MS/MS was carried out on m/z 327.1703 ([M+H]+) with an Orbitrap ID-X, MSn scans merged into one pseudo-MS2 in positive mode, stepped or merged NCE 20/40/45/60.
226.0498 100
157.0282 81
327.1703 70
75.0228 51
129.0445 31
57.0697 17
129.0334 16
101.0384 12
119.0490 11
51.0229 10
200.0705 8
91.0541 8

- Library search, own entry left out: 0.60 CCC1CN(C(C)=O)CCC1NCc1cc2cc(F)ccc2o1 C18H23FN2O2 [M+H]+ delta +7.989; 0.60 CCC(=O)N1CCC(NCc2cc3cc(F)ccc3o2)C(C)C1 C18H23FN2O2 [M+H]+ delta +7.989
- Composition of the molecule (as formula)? C19H22N2O3
- Formula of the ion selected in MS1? C19H23N2O3+
- Diagnostic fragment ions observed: 57.0697 = butyl cation
- Total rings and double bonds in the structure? 10
- Any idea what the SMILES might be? CCCCN(CC)C(=O)c1cc2c(=O)oc3ccccc3c2n1C
- Identify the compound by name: N-BUTYL-N-ETHYL-1-METHYL-4-OXO-1H,4H-CHROMENO[4,3-B]PYRROLE-2-CARBOXAMIDE
